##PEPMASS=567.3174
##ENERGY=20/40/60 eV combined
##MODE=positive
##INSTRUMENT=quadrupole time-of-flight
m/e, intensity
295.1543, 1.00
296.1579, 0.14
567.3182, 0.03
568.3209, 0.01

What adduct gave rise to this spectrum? [2M+Na]+. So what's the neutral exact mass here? 272.1637. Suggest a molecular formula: C15H20N4O.
